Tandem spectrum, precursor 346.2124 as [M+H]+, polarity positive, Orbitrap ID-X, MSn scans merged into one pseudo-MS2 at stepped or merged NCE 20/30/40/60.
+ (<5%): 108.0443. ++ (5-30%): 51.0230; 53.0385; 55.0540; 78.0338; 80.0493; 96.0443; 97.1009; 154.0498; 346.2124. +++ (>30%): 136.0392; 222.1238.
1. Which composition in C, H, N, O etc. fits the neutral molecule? C19H27N3O3
2. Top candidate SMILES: n1cccc(C(=O)N2CCN(C(=O)CC3CCCCC3)CC2)c1OC
